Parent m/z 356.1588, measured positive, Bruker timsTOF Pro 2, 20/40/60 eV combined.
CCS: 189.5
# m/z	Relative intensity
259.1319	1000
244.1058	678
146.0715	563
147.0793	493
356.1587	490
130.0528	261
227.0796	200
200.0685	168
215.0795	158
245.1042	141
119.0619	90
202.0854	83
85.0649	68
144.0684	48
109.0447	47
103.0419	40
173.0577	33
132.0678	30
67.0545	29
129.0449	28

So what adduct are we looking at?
[M+H]+
So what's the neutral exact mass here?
355.1508
Propose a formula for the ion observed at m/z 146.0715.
C8H8N3+
Precursor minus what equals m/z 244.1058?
C6H8O2
Top-ranked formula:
C17H20F3N3O2
SMILES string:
FC(F)(F)CCc1ccc(NCc2noc(C3CCOCC3)n2)cc1
